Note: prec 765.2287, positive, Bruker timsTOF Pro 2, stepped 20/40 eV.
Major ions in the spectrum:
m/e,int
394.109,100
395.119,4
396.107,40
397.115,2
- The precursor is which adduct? [2M+Na]+
- Give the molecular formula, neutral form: C20H19ClFN3O
- Main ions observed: 394.109 C20H19ClFN3NaO+
